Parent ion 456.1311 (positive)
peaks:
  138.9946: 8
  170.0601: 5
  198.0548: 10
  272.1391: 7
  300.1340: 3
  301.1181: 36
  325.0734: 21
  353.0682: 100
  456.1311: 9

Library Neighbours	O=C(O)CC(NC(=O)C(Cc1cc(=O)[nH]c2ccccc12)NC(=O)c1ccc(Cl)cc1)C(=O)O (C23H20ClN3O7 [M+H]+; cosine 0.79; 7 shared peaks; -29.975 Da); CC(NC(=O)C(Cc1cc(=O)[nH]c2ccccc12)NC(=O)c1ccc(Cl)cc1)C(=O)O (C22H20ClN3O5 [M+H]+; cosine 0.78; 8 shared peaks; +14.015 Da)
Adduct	[M+H]+
Formula	C23H22ClN3O5
Smiles	CCC(NC(=O)C(Cc1cc(=O)[nH]c2ccccc12)NC(=O)c1ccc(Cl)cc1)C(=O)O
Instrument	Orbitrap ID-X
Collision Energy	NCE 20
